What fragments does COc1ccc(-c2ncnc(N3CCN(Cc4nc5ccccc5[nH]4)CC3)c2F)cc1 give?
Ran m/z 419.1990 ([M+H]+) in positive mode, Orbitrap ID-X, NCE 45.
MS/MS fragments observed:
Product m/z	Abundance	assignment
246.104	100	C13H13FN3O+
272.120	38	C15H15FN3O+
131.060	36	C8H7N2+
289.146	33	C15H18FN4O+
301.146	30	C16H18FN4O+
82.065	19	C5H8N+
220.088	12	C11H11FN3O+
159.055	5
